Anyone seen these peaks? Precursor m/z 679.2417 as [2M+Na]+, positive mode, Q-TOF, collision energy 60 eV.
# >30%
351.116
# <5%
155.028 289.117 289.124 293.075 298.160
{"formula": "C13H15F3N6O", "groups": "amide, pyrazole, trifluoromethyl", "smiles": "CCn1cc(C(=O)Nc2nnc(C)n2C2CC2)c(C(F)(F)F)n1", "name": "N-(4-cyclopropyl-5-methyl-4H-1,2,4-triazol-3-yl)-1-ethyl-3-(trifluoromethyl)-1H-pyrazole-4-carboxamide"}
